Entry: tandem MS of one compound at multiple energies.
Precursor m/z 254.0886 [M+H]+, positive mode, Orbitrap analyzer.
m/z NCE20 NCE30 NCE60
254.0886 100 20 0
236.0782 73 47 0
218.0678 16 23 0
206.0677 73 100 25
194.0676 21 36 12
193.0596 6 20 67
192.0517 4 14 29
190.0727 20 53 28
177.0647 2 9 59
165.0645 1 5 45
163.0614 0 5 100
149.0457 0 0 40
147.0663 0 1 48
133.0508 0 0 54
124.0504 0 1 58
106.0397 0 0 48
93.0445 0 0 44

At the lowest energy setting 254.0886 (C9H12N5O4+) is the base peak; at the highest, 163.0614 (C7H7N4O+) is.
Fragments	236.0782 C9H10N5O3+, 218.0678 C9H8N5O2+, 206.0677 C8H8N5O2+, 194.0676 C7H8N5O2+, 192.0517 C7H6N5O2+, 190.0727 C8H8N5O+, 165.0645 C6H7N5O+, 163.0614 C7H7N4O+
Formula	C9H11N5O4
Class	Organoheterocyclic compounds > Pteridines and derivatives > Pterins and derivatives
Name	neopterin
Smiles	Nc1nc(=O)c2nc(C(O)C(O)CO)cnc2[nH]1
